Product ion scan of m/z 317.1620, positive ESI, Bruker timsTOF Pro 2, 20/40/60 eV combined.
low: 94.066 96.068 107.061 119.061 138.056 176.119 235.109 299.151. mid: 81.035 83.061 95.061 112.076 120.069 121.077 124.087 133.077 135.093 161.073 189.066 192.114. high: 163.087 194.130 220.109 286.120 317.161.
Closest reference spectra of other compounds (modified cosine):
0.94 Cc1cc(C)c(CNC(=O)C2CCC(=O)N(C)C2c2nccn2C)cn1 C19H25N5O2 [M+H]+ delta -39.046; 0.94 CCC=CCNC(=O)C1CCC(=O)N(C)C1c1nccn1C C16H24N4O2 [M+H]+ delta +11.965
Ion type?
[M+H]+
Formulas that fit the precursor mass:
C10H22F2N4O5 (-3.5 ppm), C16H20N4O3 (+3.7 ppm), C11H26FN2O5P (-5.1 ppm); 35 CHNOPSFCl formulas within 10 ppm
So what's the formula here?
C16H20N4O3
Formula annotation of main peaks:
286.120 C15H16N3O3+, 220.109 C11H14N3O2+, 194.130 C10H16N3O+, 189.066 C10H9N2O2+, 163.087 C9H11N2O+, 135.093 C8H11N2+, 133.077 C8H9N2+, 121.077 C7H9N2+
Tentative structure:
CN1C(=O)CCC(C(=O)NCc2ccoc2)C1c1nccn1C
Common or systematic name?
(2S,3S)-N-[(furan-3-yl)methyl]-1-methyl-2-(1-methyl-1H-imidazol-2-yl)-6-oxopiperidine-3-carboxamide
